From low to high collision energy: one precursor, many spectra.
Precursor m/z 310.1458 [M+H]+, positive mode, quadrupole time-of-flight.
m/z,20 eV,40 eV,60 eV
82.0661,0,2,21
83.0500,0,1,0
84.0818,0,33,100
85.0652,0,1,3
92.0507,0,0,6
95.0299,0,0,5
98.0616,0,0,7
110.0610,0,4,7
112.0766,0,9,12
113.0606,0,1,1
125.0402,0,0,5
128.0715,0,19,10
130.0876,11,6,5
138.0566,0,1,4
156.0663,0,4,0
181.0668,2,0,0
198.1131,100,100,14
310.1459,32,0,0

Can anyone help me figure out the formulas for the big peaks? 130.0876 C6H12NO2+; 128.0715 C6H10NO2+; 112.0766 C6H10NO+; 84.0818 C5H10N+; 82.0661 C5H8N+
What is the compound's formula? C16H20FNO4
Inferred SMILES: CC1(C(=O)O)CCN(C(=O)CCCOc2cccc(F)c2)C1
Name: 1-[4-(3-fluorophenoxy)butanoyl]-3-methylpyrrolidine-3-carboxylic acid
